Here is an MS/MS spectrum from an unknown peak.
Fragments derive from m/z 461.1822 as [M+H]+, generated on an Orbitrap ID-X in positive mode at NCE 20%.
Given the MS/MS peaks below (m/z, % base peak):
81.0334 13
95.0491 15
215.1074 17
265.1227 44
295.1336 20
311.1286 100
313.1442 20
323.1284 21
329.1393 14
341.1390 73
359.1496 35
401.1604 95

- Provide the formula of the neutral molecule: C24H28O9
- Molecular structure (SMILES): C(OC(C)=O)C12C(=O)CC(C)C3(CC(c4ccoc4)OC3=O)C1CCC(OC(C)=O)C21CO1
- What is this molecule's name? Teucryeminone
